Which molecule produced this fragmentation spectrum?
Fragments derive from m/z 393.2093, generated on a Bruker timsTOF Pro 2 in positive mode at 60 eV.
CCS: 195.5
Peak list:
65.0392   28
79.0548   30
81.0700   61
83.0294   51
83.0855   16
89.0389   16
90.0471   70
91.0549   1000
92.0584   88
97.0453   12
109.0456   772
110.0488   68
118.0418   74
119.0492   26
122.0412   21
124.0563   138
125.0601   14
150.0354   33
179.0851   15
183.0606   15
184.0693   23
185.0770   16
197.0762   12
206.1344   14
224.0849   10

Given [M+H]+, one obtains M = 393.2093 - 1.0073 = 392.2020 Da.
74 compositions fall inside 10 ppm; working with C23H25FN4O (+2.0 ppm; RDBE 13).
Diagnostic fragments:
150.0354 C8H5FNO+, loss of C15H21N3
124.0563 C7H7FN+, loss of C16H19N3O
109.0456 C7H6F+, loss of C16H20N4O; fluorobenzyl
81.0700 C6H9+, loss of C17H17FN4O
79.0548 C6H7+, loss of C17H19FN4O
Product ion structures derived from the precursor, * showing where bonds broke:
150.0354 *C(=O)N(*)Cc1ccc(F)cc1
124.0563 *N(*)Cc1ccc(F)cc1
109.0456 *Cc1ccc(F)cc1
81.0700 *C1CCCCC1
Formula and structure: C23H25FN4O; c1cc(F)ccc1CN(C(=O)c1ccc(Cn2cncn2)cc1)C1CCCCC1
Similar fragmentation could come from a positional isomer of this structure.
